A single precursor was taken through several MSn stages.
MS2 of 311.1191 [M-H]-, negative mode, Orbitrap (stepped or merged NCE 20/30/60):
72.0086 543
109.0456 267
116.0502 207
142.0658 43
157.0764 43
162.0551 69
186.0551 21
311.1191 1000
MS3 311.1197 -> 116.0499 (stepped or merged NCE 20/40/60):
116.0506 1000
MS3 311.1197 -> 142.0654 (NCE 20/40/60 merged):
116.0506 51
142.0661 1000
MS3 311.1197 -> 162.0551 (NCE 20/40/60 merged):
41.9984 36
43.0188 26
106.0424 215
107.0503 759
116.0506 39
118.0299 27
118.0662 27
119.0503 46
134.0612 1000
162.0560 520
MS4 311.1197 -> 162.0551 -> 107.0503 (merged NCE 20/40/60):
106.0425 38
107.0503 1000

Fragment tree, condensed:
C18H16FN2O2- -(C10H10FNO2)-> C8H6N-
C18H16FN2O2- -(C8H8FNO2)-> C10H8N-
C18H16FN2O2- -(C9H8FN)-> C9H8NO2- -(C2HNO)-> C7H7O-
So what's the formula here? C18H17FN2O2. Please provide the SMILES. O=C(O)C(Cc1c[nH]c2ccccc12)NCc1ccccc1F. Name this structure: N-(2-fluorobenzyl)tryptophan.
